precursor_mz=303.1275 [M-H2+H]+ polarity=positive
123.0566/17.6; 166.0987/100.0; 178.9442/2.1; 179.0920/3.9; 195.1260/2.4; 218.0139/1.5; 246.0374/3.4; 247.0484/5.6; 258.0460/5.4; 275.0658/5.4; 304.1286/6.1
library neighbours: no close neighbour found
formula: C15H20N4OS
name: 1,3-dimethyl-N-(2-{4H,5H,6H,7H-thieno[3,2-c]pyridin-5-yl}ethyl)-1H-pyrazole-5-carboxamide
smiles: Cc1cc(C(=O)NCCN2CCc3sccc3C2)n(C)n1
instrument: Bruker timsTOF Pro 2
collision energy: 20 eV
ccs: 141.3
